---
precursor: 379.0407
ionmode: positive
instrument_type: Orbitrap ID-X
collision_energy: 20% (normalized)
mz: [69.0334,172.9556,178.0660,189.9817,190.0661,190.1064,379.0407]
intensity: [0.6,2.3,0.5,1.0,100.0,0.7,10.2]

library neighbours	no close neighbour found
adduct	[M+H]+
formula	C18H13Cl2FN2O2
rdbe	12
smiles	O=C(NCCc1coc(-c2ccc(F)cc2)n1)c1cccc(Cl)c1Cl
